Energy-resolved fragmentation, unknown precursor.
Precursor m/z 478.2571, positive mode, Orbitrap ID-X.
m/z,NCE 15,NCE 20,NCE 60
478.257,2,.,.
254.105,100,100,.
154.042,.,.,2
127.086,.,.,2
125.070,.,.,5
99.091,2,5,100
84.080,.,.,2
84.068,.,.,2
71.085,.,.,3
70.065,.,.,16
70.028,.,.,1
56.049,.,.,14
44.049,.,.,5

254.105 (C12H17ClN3O+) dominates at low energy and 99.091 (C5H11N2+) at high energy.
Question: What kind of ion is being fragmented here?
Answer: [M+H]+
Question: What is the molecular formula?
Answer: C24H36ClN5O3
Question: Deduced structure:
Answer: CCC(CC)C(=O)N1CCC(NC(=O)N2CCN(CC(=O)Nc3ccccc3Cl)CC2)CC1
